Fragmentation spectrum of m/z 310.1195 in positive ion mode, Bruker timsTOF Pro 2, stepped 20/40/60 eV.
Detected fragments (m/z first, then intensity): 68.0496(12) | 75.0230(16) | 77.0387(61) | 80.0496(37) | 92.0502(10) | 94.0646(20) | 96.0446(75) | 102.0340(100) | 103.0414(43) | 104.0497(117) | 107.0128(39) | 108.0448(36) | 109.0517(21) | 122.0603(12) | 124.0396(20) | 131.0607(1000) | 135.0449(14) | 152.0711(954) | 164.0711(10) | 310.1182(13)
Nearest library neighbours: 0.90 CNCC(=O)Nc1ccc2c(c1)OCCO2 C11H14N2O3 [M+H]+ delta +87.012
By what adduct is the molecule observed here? [M+H]+
Q: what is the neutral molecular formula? C17H15N3O3
What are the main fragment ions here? 152.0711 C8H10NO2+, 131.0607 C8H7N2+, 104.0497 C7H6N+, 102.0340 C7H4N+, 96.0446 C5H6NO+
Any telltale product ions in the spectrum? 77.0387 = phenyl
Proposed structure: N#Cc1cccc(NCC(=O)Nc2ccc3c(c2)OCCO3)c1
Known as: 2-[(3-cyanophenyl)amino]-N-(2,3-dihydro-1,4-benzodioxin-6-yl)acetamide
